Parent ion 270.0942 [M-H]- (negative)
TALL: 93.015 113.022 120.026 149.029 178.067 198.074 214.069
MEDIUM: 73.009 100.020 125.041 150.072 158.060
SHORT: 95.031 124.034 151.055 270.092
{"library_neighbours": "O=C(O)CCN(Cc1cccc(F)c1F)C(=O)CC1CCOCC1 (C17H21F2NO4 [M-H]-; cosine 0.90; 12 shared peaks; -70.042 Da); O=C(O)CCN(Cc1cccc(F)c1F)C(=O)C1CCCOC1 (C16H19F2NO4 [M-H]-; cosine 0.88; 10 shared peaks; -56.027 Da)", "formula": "C13H15F2NO3", "fragments": "214.069 C10H10F2NO2-, 198.074 C10H10F2NO-, 178.067 C10H9FNO-, 158.060 C10H8NO-, 150.072 C9H9FN-, 149.029 C8H4FNO-, 113.022 C6H3F2-, 93.015 C6H2F-", "name": "3-{N-[(2,3-difluorophenyl)methyl]propanamido}propanoic acid", "smiles": "CCC(=O)N(CCC(=O)O)Cc1cccc(F)c1F", "instrument": "Bruker timsTOF Pro 2", "collision_energy": "stepped 20/40/60 eV", "ccs": "162.0"}
